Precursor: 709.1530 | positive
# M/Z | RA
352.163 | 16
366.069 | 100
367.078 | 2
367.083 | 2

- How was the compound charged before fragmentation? [2M+Na]+
- Molecular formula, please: C14H15F2N3O3S
- Instrument: Bruker timsTOF Pro 2
- CE: 20 eV
- Collision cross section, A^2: 249.9
